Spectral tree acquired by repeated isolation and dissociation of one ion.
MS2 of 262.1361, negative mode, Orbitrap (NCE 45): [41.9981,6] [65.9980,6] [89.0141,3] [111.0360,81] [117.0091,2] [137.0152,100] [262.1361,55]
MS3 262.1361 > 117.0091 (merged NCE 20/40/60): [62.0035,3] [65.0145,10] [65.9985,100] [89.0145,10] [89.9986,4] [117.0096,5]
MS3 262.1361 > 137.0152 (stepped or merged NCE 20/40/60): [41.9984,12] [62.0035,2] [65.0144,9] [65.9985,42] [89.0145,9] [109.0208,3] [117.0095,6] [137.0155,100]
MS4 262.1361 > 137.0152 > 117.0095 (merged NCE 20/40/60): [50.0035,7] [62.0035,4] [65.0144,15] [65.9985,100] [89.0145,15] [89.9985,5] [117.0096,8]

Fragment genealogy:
C14H17FN3O- -(C8H16FN)-> C6HN2O-
C14H17FN3O- -(C8H15N)-> C6H2FN2O- -(FH)-> C6HN2O-
Name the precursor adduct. [M-H]-. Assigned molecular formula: C14H18FN3O. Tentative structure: O=C(Nc1ccc(F)nc1)N1CC2CCCC(C2)C1.
